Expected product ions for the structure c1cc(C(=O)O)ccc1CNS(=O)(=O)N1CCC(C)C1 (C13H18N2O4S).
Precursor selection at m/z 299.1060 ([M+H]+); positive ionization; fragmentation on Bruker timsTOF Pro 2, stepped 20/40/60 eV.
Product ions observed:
77.039 | 7 = C6H5+
107.050 | 51 = C7H7O+
134.060 | 5 = C8H8NO+
135.045 | 100 = C8H7O2+
163.054 | 7
299.107 | 8 = C13H19N2O4S+
CCS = 161.4
